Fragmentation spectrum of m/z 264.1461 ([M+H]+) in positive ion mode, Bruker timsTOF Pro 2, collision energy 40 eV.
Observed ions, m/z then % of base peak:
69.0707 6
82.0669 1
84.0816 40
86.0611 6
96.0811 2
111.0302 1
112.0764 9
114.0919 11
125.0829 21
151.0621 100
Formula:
C12H17N5O2
Enter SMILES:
CC1(C(=O)Nc2nncn2C2CC2)CCCNC1=O
